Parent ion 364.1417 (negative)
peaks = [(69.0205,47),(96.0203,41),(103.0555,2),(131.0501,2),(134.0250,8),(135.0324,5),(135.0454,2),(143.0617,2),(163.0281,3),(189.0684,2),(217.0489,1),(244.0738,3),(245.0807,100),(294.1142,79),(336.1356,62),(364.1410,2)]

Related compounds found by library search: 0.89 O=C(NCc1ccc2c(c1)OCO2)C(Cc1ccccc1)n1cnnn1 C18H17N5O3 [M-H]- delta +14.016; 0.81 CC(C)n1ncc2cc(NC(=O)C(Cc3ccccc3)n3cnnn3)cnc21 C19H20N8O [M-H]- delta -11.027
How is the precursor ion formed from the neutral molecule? [M-H]-
What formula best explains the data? C19H19N5O3
Annotate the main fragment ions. 294.1142 C18H16NO3-; 135.0324 C5H3N4O-; 134.0250 C7H4NO2-; 96.0203 C3H2N3O-; 69.0205 CHN4-
Enter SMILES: O=C(NCc1ccc2c(c1)OCCO2)C(Cc1ccccc1)n1cnnn1
Instrument: Bruker timsTOF Pro 2
Energy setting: stepped 20/40/60 eV
Collision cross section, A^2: 188.6
